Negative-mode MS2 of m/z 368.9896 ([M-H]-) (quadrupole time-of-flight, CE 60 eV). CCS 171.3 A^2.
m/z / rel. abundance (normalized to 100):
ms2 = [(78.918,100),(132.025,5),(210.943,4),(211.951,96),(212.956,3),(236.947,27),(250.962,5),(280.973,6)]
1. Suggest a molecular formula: C14H12BrFN2O4
2. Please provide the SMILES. O=C(O)C1CN(C(=O)c2cc3c(F)cc(Br)cc3[nH]2)CCO1
